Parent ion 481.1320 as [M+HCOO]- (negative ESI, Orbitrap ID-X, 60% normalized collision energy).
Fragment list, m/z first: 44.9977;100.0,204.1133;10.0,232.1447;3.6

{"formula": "C20H25ClN4O3S", "rdbe": "10", "smiles": "CCn1c(CNC(=O)C2CCC2)nc2c1CN(S(=O)(=O)c1ccc(Cl)cc1)CC2"}
